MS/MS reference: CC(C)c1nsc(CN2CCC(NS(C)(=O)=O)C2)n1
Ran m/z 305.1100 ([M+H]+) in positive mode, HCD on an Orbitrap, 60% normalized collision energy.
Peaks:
m/z=177.069 ab=100, m/z=82.065 ab=83, m/z=70.065 ab=58, m/z=97.076 ab=44, m/z=148.043 ab=22, m/z=69.045 ab=20, m/z=68.049 ab=15, m/z=55.054 ab=7, m/z=71.073 ab=6, m/z=69.057 ab=6, m/z=42.034 ab=5, m/z=56.049 ab=5
